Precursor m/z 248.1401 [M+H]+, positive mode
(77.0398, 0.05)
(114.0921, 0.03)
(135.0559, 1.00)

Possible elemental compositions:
C13H17N3O2 (+3.0 ppm), C11H22NO3P (-3.7 ppm), C12H22ClNO2 (-4.4 ppm), C8H17F4N3O (+8.3 ppm); 6 CHNOPSFCl formulas within 10 ppm
Predicted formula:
C13H17N3O2
Compound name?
4-{1H,4H,5H,6H-cyclopenta[c]pyrazole-3-carbonyl}-7-oxa-4-azaspiro[2.5]octane
SMILES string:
O=C(c1n[nH]c2c1CCC2)N1CCOCC12CC2
MS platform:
Bruker timsTOF Pro 2
Energy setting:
40 eV
CCS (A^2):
154.9
